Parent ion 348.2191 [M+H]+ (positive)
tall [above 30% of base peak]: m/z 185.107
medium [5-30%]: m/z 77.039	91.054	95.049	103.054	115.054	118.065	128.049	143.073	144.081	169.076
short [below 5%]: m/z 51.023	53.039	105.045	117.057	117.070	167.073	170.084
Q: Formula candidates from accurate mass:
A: C18H34FNS2 (+0.4 ppm), C21H25N5 (+2.4 ppm), C13H26F5N5 (+2.8 ppm), C17H33NO4S (-3.5 ppm), C13H29N7O2S (+4.3 ppm); 10 CHNOPSFCl formulas within 5 ppm
Q: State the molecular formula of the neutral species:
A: C21H25N5
Q: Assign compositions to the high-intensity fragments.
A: 185.107 C12H13N2+; 169.076 C11H9N2+; 128.049 C9H6N+; 118.065 C8H8N+; 77.039 C6H5+
Q: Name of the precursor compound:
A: 1-[(3,5-DIMETHYL-1-PHENYL-1H-PYRAZOL-4-YL)METHYL]-4-(PYRIDIN-2-YL)PIPERAZINE
Q: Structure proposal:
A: Cc1nn(-c2ccccc2)c(C)c1CN1CCN(c2ccccn2)CC1
Q: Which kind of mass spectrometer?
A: Orbitrap ID-X, MSn scans merged into one pseudo-MS2
Q: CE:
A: merged NCE 15/20/40/60
